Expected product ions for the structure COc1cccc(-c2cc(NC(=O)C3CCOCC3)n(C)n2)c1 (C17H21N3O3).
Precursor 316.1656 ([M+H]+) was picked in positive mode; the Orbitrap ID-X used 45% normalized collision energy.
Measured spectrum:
Intense [> 30 %]: 204.113 [C11H14N3O+]
Moderate [5–30 %]: 67.054 [C5H7+] / 189.090
Faint [≤ 5 %]: 57.070 [C4H9+] / 85.064 [C5H9O+] / 187.087 [C11H11N2O+]
